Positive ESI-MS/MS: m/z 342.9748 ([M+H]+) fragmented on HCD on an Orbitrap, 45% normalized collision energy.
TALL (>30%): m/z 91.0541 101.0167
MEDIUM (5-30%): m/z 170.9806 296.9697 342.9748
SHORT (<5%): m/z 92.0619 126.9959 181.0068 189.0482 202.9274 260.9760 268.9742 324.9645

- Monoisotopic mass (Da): 341.9674
- Which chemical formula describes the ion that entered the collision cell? C12H12BrN2O3S+
- Which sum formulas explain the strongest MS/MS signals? 296.9697 C11H10BrN2OS+; 170.9806 C7H8Br+; 126.9959 C4H3N2OS+; 101.0167 C3H5N2S+; 92.0619 C7H8+; 91.0541 C7H7+
- What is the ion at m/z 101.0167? C3H5N2S+
- Neutral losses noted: CH2O2 (formic acid (or H2O + CO)) to 296.9697
- Proposed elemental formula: C12H11BrN2O3S
- Total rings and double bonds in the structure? 8
- What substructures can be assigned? lactone, amide, thiazole
- Enter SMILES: C1(=O)OC2C(Br)C3CC2C1C3C(=O)Nc1nccs1
